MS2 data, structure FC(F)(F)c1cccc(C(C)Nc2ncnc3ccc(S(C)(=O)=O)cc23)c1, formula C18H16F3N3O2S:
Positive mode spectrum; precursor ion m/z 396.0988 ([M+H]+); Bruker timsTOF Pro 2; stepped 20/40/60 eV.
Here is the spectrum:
118.053 71
133.046 202
145.064 765
153.052 146
173.058 155
224.049 999
226.047 60
396.099 558
